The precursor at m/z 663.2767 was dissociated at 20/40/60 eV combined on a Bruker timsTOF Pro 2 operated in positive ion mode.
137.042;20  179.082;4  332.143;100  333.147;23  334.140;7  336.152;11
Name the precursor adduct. [2M+H]+. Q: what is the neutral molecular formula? C17H21N3O2S. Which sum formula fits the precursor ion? C34H43N6O4S2+. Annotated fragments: 332.143 C17H22N3O2S+, 179.082 C9H11N2O2+, 137.042 C8H9S+. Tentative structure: CSc1ccc(CNC(=O)CCc2c(C)nc(=O)[nH]c2C)cc1.
